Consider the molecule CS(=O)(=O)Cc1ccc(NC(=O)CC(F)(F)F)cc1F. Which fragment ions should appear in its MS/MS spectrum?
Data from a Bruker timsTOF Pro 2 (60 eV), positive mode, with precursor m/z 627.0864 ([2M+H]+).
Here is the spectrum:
+++ (>30%)	124.056	234.054 [C10H8F4NO+]	125.041
+ (<5%)	111.005 [C3H2F3O+]
Collision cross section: 211.5
